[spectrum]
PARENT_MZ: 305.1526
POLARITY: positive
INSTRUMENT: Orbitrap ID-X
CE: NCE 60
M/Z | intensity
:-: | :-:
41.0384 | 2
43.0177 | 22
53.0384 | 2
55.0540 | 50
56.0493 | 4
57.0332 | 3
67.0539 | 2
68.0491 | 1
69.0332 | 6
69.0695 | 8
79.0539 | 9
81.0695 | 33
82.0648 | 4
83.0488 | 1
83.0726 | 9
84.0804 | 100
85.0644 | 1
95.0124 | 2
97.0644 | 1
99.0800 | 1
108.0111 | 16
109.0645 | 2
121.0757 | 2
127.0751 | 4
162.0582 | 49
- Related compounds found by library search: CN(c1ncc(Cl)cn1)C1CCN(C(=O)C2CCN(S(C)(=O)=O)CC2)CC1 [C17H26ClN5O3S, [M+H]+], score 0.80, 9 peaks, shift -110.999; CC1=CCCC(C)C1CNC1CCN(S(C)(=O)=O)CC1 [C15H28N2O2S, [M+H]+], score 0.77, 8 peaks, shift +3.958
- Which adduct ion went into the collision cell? [M+H]+
- What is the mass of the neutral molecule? 304.1457
- Neutral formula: C13H24N2O4S
- Major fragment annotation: 162.0582 C6H12NO2S+, 108.0111 C2H6NO2S+, 84.0804 C5H10N+, 83.0726 C5H9N+, 81.0695 C6H9+, 79.0539 C6H7+, 55.0540 C4H7+, 43.0177 C2H3O+
- Are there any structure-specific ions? 84.0804 = tetrahydropyridinium (piperidine type)
- SMILES: CC1CC(C(=O)NC2CCCN(S(C)(=O)=O)C2)CCO1
- What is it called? N-(1-methanesulfonylpiperidin-3-yl)-2-methyloxane-4-carboxamide
